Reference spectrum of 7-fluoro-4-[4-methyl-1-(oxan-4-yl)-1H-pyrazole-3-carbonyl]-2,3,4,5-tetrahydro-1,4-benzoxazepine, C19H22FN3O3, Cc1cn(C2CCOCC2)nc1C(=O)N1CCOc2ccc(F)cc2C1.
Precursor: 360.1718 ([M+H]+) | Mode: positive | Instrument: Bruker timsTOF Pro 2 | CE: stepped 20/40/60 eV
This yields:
108.056 0.370,
109.040 0.578,
152.083 1.000,
180.083 0.113,
276.115 0.567,
288.115 0.173,
360.172 0.670
